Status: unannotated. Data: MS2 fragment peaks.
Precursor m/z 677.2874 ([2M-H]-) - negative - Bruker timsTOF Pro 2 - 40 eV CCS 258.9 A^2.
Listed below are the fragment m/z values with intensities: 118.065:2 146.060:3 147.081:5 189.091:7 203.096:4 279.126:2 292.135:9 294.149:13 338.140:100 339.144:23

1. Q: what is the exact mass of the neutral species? 339.1471
2. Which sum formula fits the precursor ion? C40H41N2O8-
3. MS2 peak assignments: 338.140 C20H20NO4-, 294.149 C19H20NO2-, 292.135 C19H18NO2-, 189.091 C12H13O2-, 147.081 C10H11O-
4. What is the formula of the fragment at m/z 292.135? C19H18NO2-
5. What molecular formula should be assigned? C20H21NO4
6. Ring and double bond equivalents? 11
7. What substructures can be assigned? carboxylic acid; amide; benzene ring
8. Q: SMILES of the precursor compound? O=C(O)CN(Cc1ccccc1)C(=O)c1cccc(C2CCOC2)c1
9. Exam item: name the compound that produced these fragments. 2-{N-benzyl-1-[3-(oxolan-3-yl)phenyl]formamido}acetic acid
